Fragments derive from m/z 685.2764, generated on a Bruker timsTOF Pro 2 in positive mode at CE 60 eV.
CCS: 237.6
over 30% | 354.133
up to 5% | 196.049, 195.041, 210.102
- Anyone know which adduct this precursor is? [2M+Na]+
- What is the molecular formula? C19H17N5O
- Tentative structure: O=C(NCc1nccn1Cc1ccccc1)c1cccc2cn[nH]c12
- Can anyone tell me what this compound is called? N-[(1-benzyl-1H-imidazol-2-yl)methyl]-1H-indazole-7-carboxamide
